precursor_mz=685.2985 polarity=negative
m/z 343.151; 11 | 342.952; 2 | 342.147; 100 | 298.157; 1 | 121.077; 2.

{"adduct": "[2M-H]-", "formula": "C18H21N3O4", "precursor_ion": "C36H41N6O8-", "fragments": "342.147 C18H20N3O4-", "rdbe": "10", "smiles": "c1ccc(CN2C(=O)CC(C(=O)O)C2c2cnn(C)c2)cc1COC", "name": "1-{[3-(methoxymethyl)phenyl]methyl}-2-(1-methyl-1H-pyrazol-4-yl)-5-oxopyrrolidine-3-carboxylic acid", "instrument": "Bruker timsTOF Pro 2", "collision_energy": "stepped 20/40/60 eV", "ccs": "251.7"}
